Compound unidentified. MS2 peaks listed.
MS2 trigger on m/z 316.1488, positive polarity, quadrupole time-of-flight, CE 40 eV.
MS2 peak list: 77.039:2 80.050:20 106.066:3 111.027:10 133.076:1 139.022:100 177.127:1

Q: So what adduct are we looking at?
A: [M+H]+
Q: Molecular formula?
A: C17H21N3OS
Q: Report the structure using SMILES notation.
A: c1c(C)sc(C)c1C(=O)N1CCN(Cc2ccncc2)CC1
